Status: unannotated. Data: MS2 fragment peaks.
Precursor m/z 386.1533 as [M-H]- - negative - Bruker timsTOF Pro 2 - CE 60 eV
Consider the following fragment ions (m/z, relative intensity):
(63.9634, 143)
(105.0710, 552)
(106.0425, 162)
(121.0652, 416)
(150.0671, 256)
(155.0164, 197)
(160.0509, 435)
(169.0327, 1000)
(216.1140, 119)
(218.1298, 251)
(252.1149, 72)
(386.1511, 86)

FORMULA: C20H25N3O3S
NAME: 3-(3-ethylbenzenesulfonamido)-4-(piperidin-1-yl)benzamide
SMILES: CCc1cccc(S(=O)(=O)Nc2cc(C(N)=O)ccc2N2CCCCC2)c1
